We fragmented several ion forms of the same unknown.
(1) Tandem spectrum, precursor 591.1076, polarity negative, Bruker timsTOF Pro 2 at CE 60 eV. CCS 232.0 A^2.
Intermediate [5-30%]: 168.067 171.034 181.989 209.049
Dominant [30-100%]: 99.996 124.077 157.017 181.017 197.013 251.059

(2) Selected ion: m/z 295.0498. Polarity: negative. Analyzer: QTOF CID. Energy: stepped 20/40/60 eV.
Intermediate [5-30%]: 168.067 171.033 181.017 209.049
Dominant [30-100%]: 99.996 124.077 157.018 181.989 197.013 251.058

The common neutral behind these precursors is 296.0574 from 591.1076 as [2M-H]-; 296.0571 from 295.0498 as [M-H]-.
- Identify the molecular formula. C13H13ClN2O4
- Label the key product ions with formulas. from the [2M-H]- precursor, 251.059 C12H12ClN2O2-, 209.049 C10H10ClN2O-, 157.017 C6H6ClN2O-, 124.077 C7H10NO-, 99.996 C4H3ClN-
- Canonical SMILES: Cc1oc(CN(C)C(=O)c2cc(Cl)c[nH]2)cc1C(=O)O
